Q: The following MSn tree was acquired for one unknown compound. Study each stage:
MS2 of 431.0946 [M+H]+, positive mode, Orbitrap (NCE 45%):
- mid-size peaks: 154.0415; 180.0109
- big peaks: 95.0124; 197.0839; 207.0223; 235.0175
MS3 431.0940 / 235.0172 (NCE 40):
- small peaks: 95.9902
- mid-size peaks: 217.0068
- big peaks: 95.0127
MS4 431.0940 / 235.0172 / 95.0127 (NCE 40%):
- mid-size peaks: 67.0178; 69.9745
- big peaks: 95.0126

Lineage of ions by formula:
C20H20ClN4O3S+, minus C10H13ClN2 gives C10H7N2O3S+, minus C5H4N2OS gives C5H3O2+
- Based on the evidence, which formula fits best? C20H19ClN4O3S
- Can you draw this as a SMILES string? c1(NC(=O)c2ccco2)nc(CC(=O)N2CCN(c3cccc(Cl)c3)CC2)cs1
